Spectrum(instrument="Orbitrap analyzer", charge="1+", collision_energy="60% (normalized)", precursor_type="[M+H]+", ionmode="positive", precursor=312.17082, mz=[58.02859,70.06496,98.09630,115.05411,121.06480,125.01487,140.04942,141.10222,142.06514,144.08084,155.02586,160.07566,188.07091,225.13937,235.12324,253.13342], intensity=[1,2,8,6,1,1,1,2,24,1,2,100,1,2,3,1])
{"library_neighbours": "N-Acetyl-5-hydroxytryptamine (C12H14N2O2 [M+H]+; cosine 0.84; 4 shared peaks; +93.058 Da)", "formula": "C18H21N3O2", "smiles": "CNC(=O)C1(NC(=O)c2cc(C)c3ccccc3n2)CCCC1"}
